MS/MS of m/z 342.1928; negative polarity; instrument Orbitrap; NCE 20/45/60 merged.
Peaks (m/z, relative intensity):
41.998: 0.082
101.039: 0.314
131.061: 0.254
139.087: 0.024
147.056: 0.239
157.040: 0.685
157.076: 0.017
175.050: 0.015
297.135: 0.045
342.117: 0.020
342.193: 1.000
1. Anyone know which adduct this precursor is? [M-H]-
2. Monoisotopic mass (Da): 343.2008
3. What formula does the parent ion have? C18H24N5O2-
4. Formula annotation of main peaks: 157.040 C9H5N2O-, 147.056 C8H7N2O-, 131.061 C8H7N2-
5. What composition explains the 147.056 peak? C8H7N2O-
6. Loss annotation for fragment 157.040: C9H19N3O
7. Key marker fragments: 41.998 = cyanate
8. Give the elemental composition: C18H25N5O2
9. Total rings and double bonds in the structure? 9
10. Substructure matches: amide; urea; benzene ring; piperazine; pyrazole
11. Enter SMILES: CN(C)C(=O)N1CCN(C(=O)Cc2[nH]nc3ccccc23)C(C)(C)C1
